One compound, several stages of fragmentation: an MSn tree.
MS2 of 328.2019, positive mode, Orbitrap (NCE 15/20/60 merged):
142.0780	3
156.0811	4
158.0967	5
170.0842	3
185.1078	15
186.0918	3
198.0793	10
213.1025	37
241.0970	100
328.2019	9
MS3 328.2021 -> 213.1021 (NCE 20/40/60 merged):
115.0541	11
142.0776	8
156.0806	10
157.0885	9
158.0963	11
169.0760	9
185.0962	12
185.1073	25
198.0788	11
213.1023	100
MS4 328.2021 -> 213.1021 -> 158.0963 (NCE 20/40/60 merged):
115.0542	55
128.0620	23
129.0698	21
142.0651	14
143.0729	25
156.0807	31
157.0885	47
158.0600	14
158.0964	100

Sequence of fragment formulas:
C19H26N3O2+ -(C6H13NO)-> C13H13N2O+ -(C2HNO)-> C11H12N+
ADDUCT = [M+H]+
FORMULA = C19H25N3O2
SMILES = Cc1ccc(-c2ccc(=O)n(CC(=O)NCCC(C)C)n2)cc1C
